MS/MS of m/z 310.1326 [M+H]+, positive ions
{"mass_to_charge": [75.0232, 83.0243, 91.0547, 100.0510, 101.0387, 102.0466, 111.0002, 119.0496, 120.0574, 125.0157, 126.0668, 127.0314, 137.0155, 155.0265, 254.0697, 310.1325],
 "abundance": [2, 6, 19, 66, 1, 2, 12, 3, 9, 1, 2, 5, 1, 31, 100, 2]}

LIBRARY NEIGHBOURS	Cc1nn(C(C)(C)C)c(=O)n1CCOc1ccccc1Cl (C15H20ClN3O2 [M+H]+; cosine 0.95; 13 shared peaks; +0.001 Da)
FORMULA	C15H20ClN3O2
RDBE	7
SMILES	Cc1nn(C(C)(C)C)c(=O)n1CCOc1cccc(Cl)c1
INSTRUMENT	Bruker timsTOF Pro 2
COLLISION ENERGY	stepped 20/40/60 eV
CCS	166.4
